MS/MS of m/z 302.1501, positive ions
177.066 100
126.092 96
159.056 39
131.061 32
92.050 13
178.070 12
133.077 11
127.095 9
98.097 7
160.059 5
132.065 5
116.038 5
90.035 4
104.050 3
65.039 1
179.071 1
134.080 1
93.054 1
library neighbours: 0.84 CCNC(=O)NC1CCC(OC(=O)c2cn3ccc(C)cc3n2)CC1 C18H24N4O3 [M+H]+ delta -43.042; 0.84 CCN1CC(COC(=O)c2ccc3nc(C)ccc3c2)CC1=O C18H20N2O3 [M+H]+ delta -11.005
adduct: [M+H]+
candidate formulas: C16H19N3O3 (+0.6 ppm), C9H19N9OS (-1.7 ppm), C13H23ClF3NO (+2.6 ppm), C11H19F4N3O2 (+4.9 ppm), C12H25ClFNO4 (-9.3 ppm); 31 CHNOPSFCl formulas within 10 ppm
formula: C16H19N3O3
smiles: Cn1cnc2cc(C(=O)OCCN3CCCCC3=O)ccc21
instrument: Bruker timsTOF Pro 2
collision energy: stepped 20/40/60 eV
ccs: 173.7
